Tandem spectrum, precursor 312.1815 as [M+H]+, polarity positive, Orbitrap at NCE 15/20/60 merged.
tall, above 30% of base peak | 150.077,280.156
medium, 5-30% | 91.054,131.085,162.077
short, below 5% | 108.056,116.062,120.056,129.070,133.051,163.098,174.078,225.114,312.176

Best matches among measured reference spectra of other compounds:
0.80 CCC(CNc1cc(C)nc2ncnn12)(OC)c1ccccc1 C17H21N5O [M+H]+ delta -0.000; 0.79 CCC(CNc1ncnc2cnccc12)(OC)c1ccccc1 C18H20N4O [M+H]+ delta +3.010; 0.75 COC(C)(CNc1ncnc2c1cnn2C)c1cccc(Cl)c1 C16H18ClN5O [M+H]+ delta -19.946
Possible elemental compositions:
C17H29NS2 (+0.3 ppm), C13H26FNO6 (-0.6 ppm), C17H21N5O (-1.2 ppm), C9H23ClFN9 (-2.2 ppm), C16H25NO5 (+3.1 ppm); 10 CHNOPSFCl formulas within 5 ppm
What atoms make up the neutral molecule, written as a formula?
C17H21N5O
Which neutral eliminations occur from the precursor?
CH4O (methanol) to 280.156
Groups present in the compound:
methoxy; benzene ring; imidazole; pyrimidine
Connectivity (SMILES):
CCC(CNc1ncnc2c1ncn2C)(OC)c1ccccc1
